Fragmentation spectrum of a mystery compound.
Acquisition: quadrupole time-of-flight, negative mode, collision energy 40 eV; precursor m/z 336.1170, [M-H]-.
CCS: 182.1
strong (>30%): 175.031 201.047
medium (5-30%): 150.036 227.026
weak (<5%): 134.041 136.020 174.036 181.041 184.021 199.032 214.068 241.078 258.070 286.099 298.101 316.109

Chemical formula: C16H17F2N3O3
What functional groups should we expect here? alcohol; urea; benzene ring; pyridine; aryl fluoride
Structure, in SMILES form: CC(CO)N(C)C(=O)Nc1ccnc(Oc2ccc(F)cc2F)c1
Which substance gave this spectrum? 1-[2-(2,4-difluorophenoxy)pyridin-4-yl]-3-[(2R)-1-hydroxypropan-2-yl]-3-methylurea
